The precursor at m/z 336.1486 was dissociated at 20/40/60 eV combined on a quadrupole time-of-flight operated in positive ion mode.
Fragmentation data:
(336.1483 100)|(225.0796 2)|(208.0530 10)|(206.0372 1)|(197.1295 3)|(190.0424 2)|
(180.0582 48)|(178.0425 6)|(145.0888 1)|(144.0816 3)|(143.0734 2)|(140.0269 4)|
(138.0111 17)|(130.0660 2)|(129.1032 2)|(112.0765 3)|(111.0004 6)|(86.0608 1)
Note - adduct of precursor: [M+H]+
Give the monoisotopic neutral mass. 335.1401
Report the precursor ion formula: C17H23ClN3O2+
Write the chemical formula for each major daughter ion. 208.0530 C11H11ClNO+; 180.0582 C10H11ClN+; 138.0111 C7H5ClN+
Calculated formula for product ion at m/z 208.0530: C11H11ClNO+
Which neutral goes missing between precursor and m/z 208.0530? C6H12N2O
Formula: C17H22ClN3O2
Unsaturation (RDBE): 8
Q: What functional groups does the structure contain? amide; secondary amine; aniline nitrogen; benzene ring; pyrrolidine; aryl chloride
Translate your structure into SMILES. O=C(C1CCN(c2ccccc2Cl)C1)N1CC(NC2COC2)C1
